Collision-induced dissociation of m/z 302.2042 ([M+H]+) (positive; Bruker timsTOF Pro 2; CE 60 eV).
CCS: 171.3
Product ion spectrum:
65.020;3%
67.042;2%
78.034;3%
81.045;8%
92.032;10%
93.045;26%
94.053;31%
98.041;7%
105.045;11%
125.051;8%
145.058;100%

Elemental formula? C15H25F2N3O. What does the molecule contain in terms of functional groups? tertiary amine, pyrazole. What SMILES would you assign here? CCN(Cc1cnn(CC(F)F)c1)C1CCOC(C)(C)C1. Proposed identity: N-{[1-(2,2-difluoroethyl)-1H-pyrazol-4-yl]methyl}-N-ethyl-2,2-dimethyloxan-4-amine.
